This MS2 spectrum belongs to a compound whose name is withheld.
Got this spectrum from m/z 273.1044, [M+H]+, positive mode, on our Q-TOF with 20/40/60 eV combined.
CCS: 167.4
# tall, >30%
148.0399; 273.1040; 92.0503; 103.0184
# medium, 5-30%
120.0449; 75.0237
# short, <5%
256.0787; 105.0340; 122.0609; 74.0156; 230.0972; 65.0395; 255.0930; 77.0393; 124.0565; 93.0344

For [M+H]+ the neutral molecule weighs 273.1044 - 1.0073 = 272.0971.
29 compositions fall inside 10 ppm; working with C15H13FN2O2 (+3.7 ppm; RDBE 10).
Consistent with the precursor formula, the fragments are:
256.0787 C15H11FNO2+, loss of ammonia (H3N)
148.0399 C8H6NO2+, loss of C7H8FN
120.0449 C7H6NO+, loss of C8H8FNO
105.0340 C7H5O+, loss of C8H9FN2O; benzoyl
103.0184 C7H3O+, loss of C8H11FN2O
Annotated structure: N1-(3-fluoro-4-methylphenyl)benzene-1,3-dicarboxamide (C15H13FN2O2), Cc1ccc(NC(=O)c2cccc(C(N)=O)c2)cc1F
